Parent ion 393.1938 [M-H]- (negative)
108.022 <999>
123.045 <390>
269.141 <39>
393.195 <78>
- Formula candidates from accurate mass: C15H26N10OS (-0.3 ppm), C22H26N4O3 (+1.5 ppm), C20H28F2N4S (+2.0 ppm), C19H32F2O4S (+5.4 ppm); 71 CHNOPSFCl formulas within 10 ppm
- Formula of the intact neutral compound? C22H26N4O3
- Assign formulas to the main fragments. 269.141 C15H17N4O-, 123.045 C7H7O2-
- What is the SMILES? COc1ccc(OCCNC(=O)c2cc(C3CC3)nc3c2cnn3C(C)C)cc1
- Instrument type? Bruker timsTOF Pro 2
- Collision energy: stepped 20/40/60 eV
- CCS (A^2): 210.9
